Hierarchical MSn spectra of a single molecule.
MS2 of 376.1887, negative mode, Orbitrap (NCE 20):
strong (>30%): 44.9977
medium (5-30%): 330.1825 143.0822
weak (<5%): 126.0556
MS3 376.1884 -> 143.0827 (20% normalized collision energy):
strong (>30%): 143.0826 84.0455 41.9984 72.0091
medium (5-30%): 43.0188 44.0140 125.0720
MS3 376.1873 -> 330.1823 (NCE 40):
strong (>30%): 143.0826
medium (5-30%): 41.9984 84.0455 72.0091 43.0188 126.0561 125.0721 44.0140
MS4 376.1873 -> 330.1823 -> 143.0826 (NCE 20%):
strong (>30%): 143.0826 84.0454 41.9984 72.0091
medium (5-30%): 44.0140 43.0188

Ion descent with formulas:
C19H26N3O5- -(C13H15NO3)-> C6H11N2O2-
C19H26N3O5- -(CH2O2)-> C18H24N3O3- -(C12H13NO)-> C6H11N2O2-
{"adduct": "[M+HCOO]-", "formula": "C18H25N3O3", "smiles": "Cc1ccc2c(c1)C(NC(=O)NCC1CCC(C(N)=O)O1)C(C)C2"}
